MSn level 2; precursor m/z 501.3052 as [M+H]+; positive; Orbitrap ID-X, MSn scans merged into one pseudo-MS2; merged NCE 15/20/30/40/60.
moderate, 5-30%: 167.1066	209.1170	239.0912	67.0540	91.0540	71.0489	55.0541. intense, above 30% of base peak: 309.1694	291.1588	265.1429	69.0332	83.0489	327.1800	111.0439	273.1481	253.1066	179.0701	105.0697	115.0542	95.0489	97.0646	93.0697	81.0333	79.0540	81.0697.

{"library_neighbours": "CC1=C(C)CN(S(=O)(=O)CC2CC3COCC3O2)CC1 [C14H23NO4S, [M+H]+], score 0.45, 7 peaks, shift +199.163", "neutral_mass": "500.2985", "candidate_formulas": "C21H45ClN4O7 (+0.5 ppm), C26H44O9 (-1.2 ppm), C29H47Cl2FO (-1.8 ppm), C23H36F4N8 (-4.0 ppm); 67 CHNOPSFCl formulas within 5 ppm", "formula": "C26H44O9", "fragments": "309.1694 C17H25O5+; 291.1588 C17H23O4+; 265.1429 C15H21O4+; 83.0489 C5H7O+; 69.0332 C4H5O+", "np_class": "Polyketides / Linear polyketides", "name": "Mupirocin", "smiles": "C(CCCCCCCOC(=O)C=C(C)CC1OCC(CC2OC2C(C)C(C)O)C(O)C1O)C(=O)O", "main_genus": "Pseudomonas"}
